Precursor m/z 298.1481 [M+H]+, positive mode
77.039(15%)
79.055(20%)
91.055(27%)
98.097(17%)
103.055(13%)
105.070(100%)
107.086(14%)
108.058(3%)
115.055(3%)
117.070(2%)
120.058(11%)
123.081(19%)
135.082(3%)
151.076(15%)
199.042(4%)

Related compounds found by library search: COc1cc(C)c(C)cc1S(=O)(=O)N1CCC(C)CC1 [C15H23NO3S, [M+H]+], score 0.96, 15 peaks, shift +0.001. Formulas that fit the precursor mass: C13H17F2N5O (+2.4 ppm), C15H23NO3S (+3.2 ppm), C14H26Cl2FN (-6.1 ppm), C12H19N5O4 (-9.7 ppm); 20 CHNOPSFCl formulas within 10 ppm. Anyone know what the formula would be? C15H23NO3S. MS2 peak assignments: 123.081 C8H11O+, 107.086 C8H11+, 105.070 C8H9+, 103.055 C8H7+, 98.097 C6H12N+, 91.055 C7H7+, 79.055 C6H7+, 77.039 C6H5+. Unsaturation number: 5. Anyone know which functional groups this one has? methoxy, sulfonamide, benzene ring. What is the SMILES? COc1cc(C)c(C)cc1S(=O)(=O)N1CCCCCC1. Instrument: Bruker timsTOF Pro 2. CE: 40 eV.
